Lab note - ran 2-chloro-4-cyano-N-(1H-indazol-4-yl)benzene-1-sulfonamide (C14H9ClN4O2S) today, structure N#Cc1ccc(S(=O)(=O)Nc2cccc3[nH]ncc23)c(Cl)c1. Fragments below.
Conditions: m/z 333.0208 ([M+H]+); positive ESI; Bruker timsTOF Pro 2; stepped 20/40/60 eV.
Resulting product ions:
79.043=4
105.046=9
106.054=14
132.057=9 [C7H6N3+]
133.064=100
333.022=47 [C14H10ClN4O2S+]
